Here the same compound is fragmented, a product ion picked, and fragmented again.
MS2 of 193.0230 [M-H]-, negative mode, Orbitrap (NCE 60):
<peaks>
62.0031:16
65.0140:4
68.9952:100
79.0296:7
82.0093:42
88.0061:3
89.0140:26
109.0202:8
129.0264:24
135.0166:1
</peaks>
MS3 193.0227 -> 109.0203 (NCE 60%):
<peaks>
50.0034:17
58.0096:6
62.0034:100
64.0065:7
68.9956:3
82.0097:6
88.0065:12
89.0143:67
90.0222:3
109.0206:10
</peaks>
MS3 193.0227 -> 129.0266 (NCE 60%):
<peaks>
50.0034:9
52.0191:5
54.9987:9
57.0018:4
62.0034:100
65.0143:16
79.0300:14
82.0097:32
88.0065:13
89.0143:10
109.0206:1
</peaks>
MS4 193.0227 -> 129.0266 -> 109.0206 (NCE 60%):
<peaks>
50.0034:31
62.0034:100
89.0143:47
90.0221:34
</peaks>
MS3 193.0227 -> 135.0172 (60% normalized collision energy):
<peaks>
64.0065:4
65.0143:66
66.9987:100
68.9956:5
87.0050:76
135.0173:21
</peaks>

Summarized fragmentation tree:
C6H4F3N2O2- -(CH2F2O2)-> C5H2FN2-
C6H4F3N2O2- -(CHFO2)-> C5H3F2N2- -(FH)-> C5H2FN2-
C6H4F3N2O2- -(C2H2O2)-> C4H2F3N2-
FORMULA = C6H5F3N2O2
SMILES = OC(=O)Cn1ccc(C(F)(F)F)n1
